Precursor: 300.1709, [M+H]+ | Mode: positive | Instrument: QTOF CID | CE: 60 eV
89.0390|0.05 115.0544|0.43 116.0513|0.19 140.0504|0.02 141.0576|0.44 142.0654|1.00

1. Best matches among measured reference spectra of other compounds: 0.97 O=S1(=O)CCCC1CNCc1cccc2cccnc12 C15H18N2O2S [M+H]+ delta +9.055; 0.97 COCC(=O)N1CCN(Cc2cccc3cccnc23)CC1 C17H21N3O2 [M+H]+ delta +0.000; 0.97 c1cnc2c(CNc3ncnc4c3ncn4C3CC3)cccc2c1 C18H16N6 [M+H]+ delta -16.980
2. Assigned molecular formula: C17H21N3O2
3. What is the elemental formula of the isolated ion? C17H22N3O2+
4. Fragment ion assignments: 142.0654 C10H8N+, 141.0576 C10H7N+
5. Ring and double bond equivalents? 9
6. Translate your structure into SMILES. c1cnc2ccc(CN3CCCC3(COC)C(N)=O)cc2c1
